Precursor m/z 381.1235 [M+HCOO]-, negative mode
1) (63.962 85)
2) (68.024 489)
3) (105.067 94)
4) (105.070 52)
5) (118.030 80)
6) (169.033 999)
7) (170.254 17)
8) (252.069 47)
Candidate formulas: C15H20N4O3S (-0.9 ppm), C15H26ClO4P (-1.3 ppm), C15H23ClF2N2S (+4.3 ppm), C17H21ClF4 (-4.4 ppm), C11H21F4N2O3P (+8.0 ppm); 65 CHNOPSFCl formulas within 10 ppm
Provide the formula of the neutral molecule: C15H20N4O3S
Assign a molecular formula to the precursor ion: C16H21N4O5S-
Going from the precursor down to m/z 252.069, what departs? C4H7N3O2
Calculate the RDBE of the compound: 8
Structure, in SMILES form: CCc1cccc(S(=O)(=O)N2CCC(O)(Cn3ccnn3)C2)c1
Which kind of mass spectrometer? Bruker timsTOF Pro 2
Collision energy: 60 eV
CCS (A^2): 181.5
